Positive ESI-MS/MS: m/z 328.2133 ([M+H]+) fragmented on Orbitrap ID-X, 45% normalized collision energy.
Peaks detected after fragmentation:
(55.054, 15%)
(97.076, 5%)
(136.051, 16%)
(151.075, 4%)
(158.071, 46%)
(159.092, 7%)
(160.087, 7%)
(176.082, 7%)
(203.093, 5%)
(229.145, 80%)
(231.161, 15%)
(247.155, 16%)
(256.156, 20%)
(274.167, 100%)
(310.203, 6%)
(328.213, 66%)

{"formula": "C18H25N5O", "smiles": "CCN(CC)c1nc(C(=O)NCC2CC2)nc2nc(C)cc(C)c12", "name": "N-(CYCLOPROPYLMETHYL)-4-(DIETHYLAMINO)-5,7-DIMETHYLPYRIDO[2,3-D]PYRIMIDINE-2-CARBOXAMIDE"}
